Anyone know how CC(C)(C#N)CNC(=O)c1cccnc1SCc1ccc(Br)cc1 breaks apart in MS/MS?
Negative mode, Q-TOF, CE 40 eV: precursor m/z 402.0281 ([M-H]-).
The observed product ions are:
> 30 %: [78.919 [Br-] 218.040 [C10H8N3OS-]]
5–30 %: [198.039 [C12H8NS-] 277.961 277.970 303.943 [C13H7BrNOS-] 303.952]
CCS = 192.6
